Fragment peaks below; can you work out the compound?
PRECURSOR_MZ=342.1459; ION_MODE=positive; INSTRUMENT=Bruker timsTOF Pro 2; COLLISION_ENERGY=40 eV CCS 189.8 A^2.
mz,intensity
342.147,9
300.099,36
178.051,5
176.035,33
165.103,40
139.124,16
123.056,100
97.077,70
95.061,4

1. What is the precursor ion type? [M+H]+
2. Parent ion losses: C3H6 (propene) to 300.099
3. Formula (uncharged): C18H19N3O4
4. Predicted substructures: carboxylic acid, amide, benzene ring, furan, pyrazole
5. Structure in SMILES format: CCCn1nc(C)c(C(=O)Nc2ccc3oc(C(=O)O)cc3c2)c1C
